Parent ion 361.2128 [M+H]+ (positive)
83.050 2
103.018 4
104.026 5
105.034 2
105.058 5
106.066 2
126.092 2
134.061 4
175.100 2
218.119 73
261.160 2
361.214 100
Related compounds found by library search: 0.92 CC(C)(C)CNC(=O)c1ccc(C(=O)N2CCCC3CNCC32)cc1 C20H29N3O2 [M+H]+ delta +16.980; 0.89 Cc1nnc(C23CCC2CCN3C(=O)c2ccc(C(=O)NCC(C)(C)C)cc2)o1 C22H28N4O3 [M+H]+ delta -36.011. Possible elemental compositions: C15H31F3N2O2S (-0.9 ppm), C20H28N2O4 (+1.7 ppm), C10H29FN8O3S (-3.4 ppm); 41 CHNOPSFCl formulas within 10 ppm. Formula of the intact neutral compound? C20H28N2O4. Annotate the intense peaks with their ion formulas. 218.119 C13H16NO2+, 134.061 C8H8NO+, 105.058 C7H7N+, 104.026 C7H4O+, 103.018 C7H3O+. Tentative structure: CC(C)(C)CNC(=O)c1ccc(C(=O)N2CCOCC23CCOC3)cc1. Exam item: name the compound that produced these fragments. N-(2,2-dimethylpropyl)-4-{2,9-dioxa-6-azaspiro[4.5]decane-6-carbonyl}benzamide. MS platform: Bruker timsTOF Pro 2. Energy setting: stepped 20/40/60 eV. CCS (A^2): 197.8.
